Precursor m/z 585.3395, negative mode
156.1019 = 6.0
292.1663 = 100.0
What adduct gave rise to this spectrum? [2M-H]-
Empirical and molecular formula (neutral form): C15H23N3O3
Write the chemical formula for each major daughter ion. 292.1663 C15H22N3O3-; 156.1019 C8H14NO2-
Can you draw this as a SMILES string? Cn1nccc1CCC(=O)N1CCCC(CCC(=O)O)C1
Instrument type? Bruker timsTOF Pro 2
CE: 20 eV
CCS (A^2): 236.8
